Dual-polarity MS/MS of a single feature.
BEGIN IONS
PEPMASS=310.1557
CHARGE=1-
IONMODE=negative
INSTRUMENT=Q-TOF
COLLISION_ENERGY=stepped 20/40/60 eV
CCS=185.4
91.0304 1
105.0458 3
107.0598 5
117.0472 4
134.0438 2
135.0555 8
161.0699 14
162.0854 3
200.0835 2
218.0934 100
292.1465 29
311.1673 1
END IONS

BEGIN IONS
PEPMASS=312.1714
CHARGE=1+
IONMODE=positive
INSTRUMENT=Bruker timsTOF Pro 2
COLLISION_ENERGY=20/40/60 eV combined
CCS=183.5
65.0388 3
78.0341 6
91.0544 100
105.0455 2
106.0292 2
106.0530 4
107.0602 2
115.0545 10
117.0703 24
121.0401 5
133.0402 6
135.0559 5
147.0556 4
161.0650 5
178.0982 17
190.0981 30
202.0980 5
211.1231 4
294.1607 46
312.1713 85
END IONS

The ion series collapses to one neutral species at 311.1630 from 310.1557 as [M-H]-; 311.1641 from 312.1714 as [M+H]+.
{"formula": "C18H21N3O2", "fragments": "from the [M-H]- precursor, 292.1465 C18H18N3O-, 218.0934 C11H12N3O2-, 135.0555 C7H7N2O-, 117.0472 C7H5N2-, 107.0598 C6H7N2-", "smiles": "C=CCNC(=O)c1ccc(NCC(O)Cc2ccccc2)nc1"}
